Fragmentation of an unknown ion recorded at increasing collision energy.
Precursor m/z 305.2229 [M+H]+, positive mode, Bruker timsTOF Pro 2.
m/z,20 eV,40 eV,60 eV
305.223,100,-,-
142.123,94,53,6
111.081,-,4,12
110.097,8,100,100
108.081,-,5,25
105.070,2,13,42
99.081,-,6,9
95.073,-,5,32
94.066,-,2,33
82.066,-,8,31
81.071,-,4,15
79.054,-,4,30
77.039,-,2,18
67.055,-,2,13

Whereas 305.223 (C18H29N2O2+) is the most intense fragment under gentle conditions, 110.097 (C7H12N+) prevails under harsh ones.
fragments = 142.123 C8H16NO+, 111.081 C7H11O+, 110.097 C7H12N+, 108.081 C7H10N+, 105.070 C8H9+, 95.073 C6H9N+, 94.066 C6H8N+, 82.066 C5H8N+
formula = C18H28N2O2
smiles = COC1CCCN(CC(=O)N(C)Cc2ccccc2C)CC1
